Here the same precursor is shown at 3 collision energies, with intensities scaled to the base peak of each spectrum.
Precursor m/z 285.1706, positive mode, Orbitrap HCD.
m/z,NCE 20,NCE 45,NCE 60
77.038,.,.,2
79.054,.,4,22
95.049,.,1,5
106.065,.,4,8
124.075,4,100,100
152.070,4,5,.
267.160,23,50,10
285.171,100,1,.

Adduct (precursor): [M+H]+. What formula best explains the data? C16H20N4O. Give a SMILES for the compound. CCc1ccnc(C(=O)Nc2cc(C3CCCC3)[nH]n2)c1.
